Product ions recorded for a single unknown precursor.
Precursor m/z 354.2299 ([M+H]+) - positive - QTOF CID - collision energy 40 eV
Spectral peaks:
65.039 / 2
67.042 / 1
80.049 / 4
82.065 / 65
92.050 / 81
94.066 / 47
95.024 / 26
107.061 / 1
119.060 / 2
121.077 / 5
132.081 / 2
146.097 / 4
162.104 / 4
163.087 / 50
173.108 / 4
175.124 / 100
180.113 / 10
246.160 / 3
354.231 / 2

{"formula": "C20H27N5O", "smiles": "O=C(NC1CCN(Cc2cccnc2)CC1)c1ccn(C2CCCC2)n1"}
